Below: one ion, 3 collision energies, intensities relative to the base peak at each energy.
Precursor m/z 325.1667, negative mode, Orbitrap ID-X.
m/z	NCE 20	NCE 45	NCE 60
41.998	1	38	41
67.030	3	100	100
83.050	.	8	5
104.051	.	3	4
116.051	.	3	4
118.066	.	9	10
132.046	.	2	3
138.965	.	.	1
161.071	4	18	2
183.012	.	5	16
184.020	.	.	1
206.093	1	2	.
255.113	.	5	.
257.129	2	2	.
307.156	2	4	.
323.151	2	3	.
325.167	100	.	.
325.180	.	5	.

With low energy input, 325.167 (C18H21N4O2-) is the prominent product ion; with high energy input, 67.030 (C3H3N2-) is.
Q: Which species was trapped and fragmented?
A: [M-H]-
Q: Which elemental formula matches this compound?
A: C18H22N4O2
Q: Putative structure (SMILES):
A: O=C(NC1CC(Cn2cccn2)CC1O)c1ccnc2c1CCC2
